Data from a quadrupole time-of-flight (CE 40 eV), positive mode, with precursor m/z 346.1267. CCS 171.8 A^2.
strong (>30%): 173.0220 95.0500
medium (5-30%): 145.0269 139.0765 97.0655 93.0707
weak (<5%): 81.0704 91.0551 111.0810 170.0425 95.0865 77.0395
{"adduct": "[M+H]+", "neutral_mass": "345.1188", "precursor_ion": "C16H19F3NO4+", "fragments": "173.0220 C8H4F3O+; 145.0269 C7H4F3+; 111.0810 C7H11O+; 97.0655 C6H9O+; 81.0704 C6H9+", "formula": "C16H18F3NO4", "rdbe": "7", "smiles": "O=C(NCC(C(=O)O)C1CCOCC1)c1ccccc1C(F)(F)F"}
